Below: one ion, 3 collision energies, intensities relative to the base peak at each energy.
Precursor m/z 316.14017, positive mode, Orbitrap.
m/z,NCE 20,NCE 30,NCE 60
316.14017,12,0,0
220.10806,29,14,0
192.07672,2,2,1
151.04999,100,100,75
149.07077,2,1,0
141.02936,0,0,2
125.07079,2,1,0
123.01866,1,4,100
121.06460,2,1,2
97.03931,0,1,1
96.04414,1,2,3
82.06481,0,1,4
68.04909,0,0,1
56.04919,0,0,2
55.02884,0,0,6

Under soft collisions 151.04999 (C7H7N2O2+) leads; under hard collisions 123.01866 (C5H3N2O2+) leads.
Adduct: [M+H]+
Fragments: 220.10806 C11H14N3O2+; 151.04999 C7H7N2O2+; 123.01866 C5H3N2O2+
Formula: C15H17N5O3
Smiles: O=C(c1cnn2c1OCCC2)N1CCC(Oc2cccnn2)C1
